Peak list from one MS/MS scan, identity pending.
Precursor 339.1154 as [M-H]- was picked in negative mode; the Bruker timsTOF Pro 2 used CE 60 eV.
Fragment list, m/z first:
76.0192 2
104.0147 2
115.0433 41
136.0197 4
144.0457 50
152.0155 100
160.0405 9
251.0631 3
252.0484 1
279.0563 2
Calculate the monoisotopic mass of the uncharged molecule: 340.1223
Annotated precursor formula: C19H16FN2O3-
Which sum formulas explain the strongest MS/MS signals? 152.0155 C7H3FNO2-, 144.0457 C9H6NO-, 115.0433 C8H5N-
Formula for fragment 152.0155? C7H3FNO2-
Product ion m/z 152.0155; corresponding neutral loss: C12H13NO
Give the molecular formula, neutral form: C19H17FN2O3
Rings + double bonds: 12
Substructure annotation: amide, benzene ring, pyridine, aryl fluoride
In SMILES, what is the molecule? [nH]1c(C(=O)Nc2cc(F)ccc2OC(C)C)cc2ccccc2c1=O
So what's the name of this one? N-[5-fluoro-2-(propan-2-yloxy)phenyl]-1-oxo-1,2-dihydroisoquinoline-3-carboxamide
